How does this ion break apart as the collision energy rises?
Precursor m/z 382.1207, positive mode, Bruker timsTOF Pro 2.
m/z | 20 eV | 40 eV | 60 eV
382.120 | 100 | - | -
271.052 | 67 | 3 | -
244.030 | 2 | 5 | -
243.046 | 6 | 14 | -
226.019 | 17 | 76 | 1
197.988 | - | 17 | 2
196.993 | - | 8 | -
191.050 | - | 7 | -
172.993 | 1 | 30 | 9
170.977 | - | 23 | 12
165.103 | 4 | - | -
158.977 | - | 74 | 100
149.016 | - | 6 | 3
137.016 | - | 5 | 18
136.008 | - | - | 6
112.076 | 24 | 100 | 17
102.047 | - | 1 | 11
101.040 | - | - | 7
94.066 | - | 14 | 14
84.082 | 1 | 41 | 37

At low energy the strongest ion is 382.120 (C17H22Cl2N5O+), but at high energy 158.977 (C7H5Cl2+) outgrows it.
Question: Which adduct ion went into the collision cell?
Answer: [M+H]+
Question: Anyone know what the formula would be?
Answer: C17H21Cl2N5O
Question: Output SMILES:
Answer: O=C(NCc1cn(CCc2cc(Cl)ccc2Cl)nn1)C1CCNCC1
Question: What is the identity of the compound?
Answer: N-({1-[2-(2,5-dichlorophenyl)ethyl]-1H-1,2,3-triazol-4-yl}methyl)piperidine-4-carboxamide
